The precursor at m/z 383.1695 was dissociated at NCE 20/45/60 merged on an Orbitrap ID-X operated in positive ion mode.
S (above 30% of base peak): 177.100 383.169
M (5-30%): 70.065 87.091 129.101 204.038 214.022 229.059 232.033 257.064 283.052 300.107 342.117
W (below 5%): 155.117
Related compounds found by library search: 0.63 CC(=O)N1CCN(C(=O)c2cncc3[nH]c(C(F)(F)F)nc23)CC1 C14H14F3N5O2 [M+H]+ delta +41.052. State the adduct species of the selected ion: [M+Na]+. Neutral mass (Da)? 360.1798. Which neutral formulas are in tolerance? C18H30ClFN2S (+0.1 ppm), C18H24N4O4 (+1.5 ppm), C20H31Cl2F (+4.4 ppm); 28 CHNOPSFCl formulas within 5 ppm. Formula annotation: C18H24N4O4. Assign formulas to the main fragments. 229.059 C10H10N2NaO3+; 177.100 C8H14N2NaO+; 129.101 C6H13N2O+; 87.091 C4H11N2+; 70.065 C4H8N+. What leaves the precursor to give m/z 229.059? C8H14N2O. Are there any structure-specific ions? 70.065 = pyrrolinium (proline/pyrrolidine immonium). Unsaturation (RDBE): 9. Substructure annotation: amide, urea, benzene ring, pyrrolidine. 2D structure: NC(=O)COc1cccc(CNC(=O)N2CCCC2C(=O)NC2CC2)c1.
